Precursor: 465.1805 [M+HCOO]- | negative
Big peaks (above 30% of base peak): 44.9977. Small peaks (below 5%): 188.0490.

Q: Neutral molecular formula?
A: C20H28N4O4S
Q: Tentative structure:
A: COc1ccccc1CNC(=O)C1CCN(S(=O)(=O)c2cn(C(C)C)cn2)CC1
Q: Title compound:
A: N-[(2-METHOXYPHENYL)METHYL]-1-{[1-(PROPAN-2-YL)-1H-IMIDAZOL-4-YL]SULFONYL}PIPERIDINE-4-CARBOXAMIDE
Q: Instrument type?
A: Orbitrap ID-X
Q: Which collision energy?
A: 60% (normalized)
